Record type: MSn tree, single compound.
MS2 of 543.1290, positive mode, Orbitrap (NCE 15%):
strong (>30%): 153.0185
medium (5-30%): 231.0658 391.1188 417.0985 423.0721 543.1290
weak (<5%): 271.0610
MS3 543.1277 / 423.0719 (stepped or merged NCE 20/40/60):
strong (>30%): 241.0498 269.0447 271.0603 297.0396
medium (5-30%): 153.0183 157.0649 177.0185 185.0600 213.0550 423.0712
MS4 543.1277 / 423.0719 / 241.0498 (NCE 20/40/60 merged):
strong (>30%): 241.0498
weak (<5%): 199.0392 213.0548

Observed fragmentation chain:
C30H23O10+, minus C8H8O gives C22H15O9+, minus C8H6O5 gives C14H9O4+
1. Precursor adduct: [M+H]+
2. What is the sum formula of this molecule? C30H22O10
3. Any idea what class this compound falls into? Biflavonoids and polyflavonoids
4. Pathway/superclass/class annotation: Shikimates and Phenylpropanoids; Flavonoids
5. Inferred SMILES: c1cc(C2Oc3cc(O)cc(O)c3C(=O)C2c2c(O)cc(O)c3c2OC(c2ccc(O)cc2)CC3=O)ccc1O
6. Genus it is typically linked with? Garcinia
